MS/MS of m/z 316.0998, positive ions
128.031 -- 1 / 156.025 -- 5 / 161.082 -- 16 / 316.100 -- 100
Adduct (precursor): [M+H]+. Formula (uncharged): C15H11F2N5O. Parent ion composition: C15H12F2N5O+. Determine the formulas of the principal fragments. 161.082 C8H9N4+; 156.025 C7H4F2NO+. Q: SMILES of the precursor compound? O=C(Nc1ccc(F)c(F)c1)c1ccc2nnc(C3CC3)n2n1. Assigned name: 3-cyclopropyl-N-(3,4-difluorophenyl)-[1,2,4]triazolo[4,3-b]pyridazine-6-carboxamide. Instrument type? Orbitrap ID-X. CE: NCE 20%.
